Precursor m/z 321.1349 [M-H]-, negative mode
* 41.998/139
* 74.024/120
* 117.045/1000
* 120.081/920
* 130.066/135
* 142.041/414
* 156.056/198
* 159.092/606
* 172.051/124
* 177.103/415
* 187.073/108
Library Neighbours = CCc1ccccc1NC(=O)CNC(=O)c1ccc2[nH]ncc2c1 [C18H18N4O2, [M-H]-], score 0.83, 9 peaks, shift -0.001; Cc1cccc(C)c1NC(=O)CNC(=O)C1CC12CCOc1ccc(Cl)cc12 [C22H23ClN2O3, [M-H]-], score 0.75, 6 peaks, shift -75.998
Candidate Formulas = C13H19ClN8 (+0.2 ppm), C14H23FO7 (-1.9 ppm), C18H18N4O2 (-2.5 ppm), C11H23FN6S2 (+3.8 ppm), C15H27FO2S2 (-4.6 ppm); 20 CHNOPSFCl formulas within 5 ppm
Formula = C18H18N4O2
Smiles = Cc1cccc(C)c1NC(=O)CNC(=O)c1ccc2[nH]ncc2c1
Name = N-(2,6-dimethylphenyl)-2-[(1H-indazol-5-yl)formamido]acetamide
Instrument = Orbitrap ID-X
Collision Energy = NCE 60%
